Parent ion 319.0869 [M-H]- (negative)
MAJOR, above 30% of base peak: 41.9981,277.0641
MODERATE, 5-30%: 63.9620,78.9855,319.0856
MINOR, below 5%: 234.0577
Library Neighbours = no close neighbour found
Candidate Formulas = C14H16N4O3S (-0.4 ppm), C16H17ClN2O3 (+4.4 ppm), C11H22F2O4S2 (+4.4 ppm); 38 CHNOPSFCl formulas within 5 ppm
Formula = C14H16N4O3S
Class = Substituted pyrroles
Smiles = Cc1cc(-n2cccc2)c(S(C)(=O)=O)cc1C(=O)N=C(N)N
Name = Eniporide
Instrument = Orbitrap ID-X
Collision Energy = NCE 20/30/60 merged
